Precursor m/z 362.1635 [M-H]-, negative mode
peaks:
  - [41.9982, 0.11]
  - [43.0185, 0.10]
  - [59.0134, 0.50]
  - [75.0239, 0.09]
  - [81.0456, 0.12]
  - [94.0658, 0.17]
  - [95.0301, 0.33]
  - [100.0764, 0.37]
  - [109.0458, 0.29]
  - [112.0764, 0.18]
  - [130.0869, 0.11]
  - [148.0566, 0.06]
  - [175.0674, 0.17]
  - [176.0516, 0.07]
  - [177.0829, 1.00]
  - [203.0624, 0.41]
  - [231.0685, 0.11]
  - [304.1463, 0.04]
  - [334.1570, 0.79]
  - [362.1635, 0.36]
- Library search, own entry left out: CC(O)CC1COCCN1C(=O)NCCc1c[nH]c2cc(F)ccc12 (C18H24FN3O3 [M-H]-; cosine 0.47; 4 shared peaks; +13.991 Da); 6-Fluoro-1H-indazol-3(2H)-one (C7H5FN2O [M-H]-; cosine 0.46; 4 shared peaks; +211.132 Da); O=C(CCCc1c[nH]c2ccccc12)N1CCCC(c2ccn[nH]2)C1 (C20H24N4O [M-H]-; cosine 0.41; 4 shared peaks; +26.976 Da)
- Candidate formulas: C17H22FN5O3 (+0.3 ppm), C10H28ClFN7O2P (-1.9 ppm), C13H26F4N3O2P (+2.5 ppm), C12H26ClN9S (-3.5 ppm); 27 CHNOPSFCl formulas within 5 ppm
- Neutral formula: C17H22FN5O3
- Structural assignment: c1(F)cccc(Cn2nnc(NC(=O)N3CC(C)OC(CO)C3)c2C)c1
- Instrument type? Orbitrap ID-X, MSn scans merged into one pseudo-MS2
- Energy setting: merged NCE 20/30/40/60
